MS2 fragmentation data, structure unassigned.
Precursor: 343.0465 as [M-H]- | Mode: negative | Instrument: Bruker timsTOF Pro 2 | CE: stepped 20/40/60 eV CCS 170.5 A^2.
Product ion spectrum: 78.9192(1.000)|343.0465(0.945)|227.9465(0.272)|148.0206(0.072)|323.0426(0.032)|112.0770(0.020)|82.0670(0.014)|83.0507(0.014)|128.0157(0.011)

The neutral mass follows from [M-H]- as 343.0465 + 1.0073 = 344.0538 Da.
Allowing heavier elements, C14H18BrFN2O2 fits at +0.6 ppm (RDBE 6).
Which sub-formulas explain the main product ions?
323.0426 C14H16BrN2O2-, loss of hydrogen fluoride (FH)
227.9465 C8H4BrFNO-, loss of C6H13NO
148.0206 C8H3FNO-, loss of C6H14BrNO
78.9192 Br-, loss of C14H17FN2O2; bromide
Bond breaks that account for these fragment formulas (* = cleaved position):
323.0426 *c1ccc(Br)c(CNC(=O)N2CCCC(CO)C2)c1
227.9465 *C(=O)NCc1cc(F)ccc1Br
148.0206 *C(=O)NCc1cc(F)ccc1*
Taken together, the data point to O=C(NCc1cc(F)ccc1Br)N1CCCC(CO)C1 (C14H18BrFN2O2).
